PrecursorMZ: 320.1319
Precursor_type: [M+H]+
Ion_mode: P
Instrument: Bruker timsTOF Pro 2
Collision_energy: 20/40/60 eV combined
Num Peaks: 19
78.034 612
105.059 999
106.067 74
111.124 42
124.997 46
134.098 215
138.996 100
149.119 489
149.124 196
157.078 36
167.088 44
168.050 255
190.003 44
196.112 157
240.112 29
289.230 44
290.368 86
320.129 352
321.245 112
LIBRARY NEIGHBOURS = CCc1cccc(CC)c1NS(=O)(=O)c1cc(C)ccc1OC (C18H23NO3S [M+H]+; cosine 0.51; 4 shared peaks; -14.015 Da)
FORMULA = C17H21NO3S
PRECURSOR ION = C17H22NO3S+
GROUPS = methoxy, aniline nitrogen, sulfonamide, benzene ring
SMILES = CCN(c1cc(C)ccc1C)S(=O)(=O)c1ccccc1OC
